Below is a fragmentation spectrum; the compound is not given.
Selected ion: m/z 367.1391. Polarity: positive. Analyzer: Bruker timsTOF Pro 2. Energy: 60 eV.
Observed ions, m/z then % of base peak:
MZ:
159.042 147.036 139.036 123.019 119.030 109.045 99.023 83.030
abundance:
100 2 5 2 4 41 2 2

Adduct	[M+H]+
Neutral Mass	366.1304
Precursor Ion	C17H18F3N4O2+
Fragments	159.042 C8H6F3+; 139.036 C8H5F2+; 119.030 C8H4F+; 109.045 C7H6F+
Formula	C17H17F3N4O2
Rdbe	10
Groups	amide, tertiary amine, benzene ring, pyrrolidine, trifluoromethyl
Smiles	C(=O)(NC1CCN(Cc2ccc(C(F)(F)F)cc2)C1)c1ccc(=O)[nH]n1
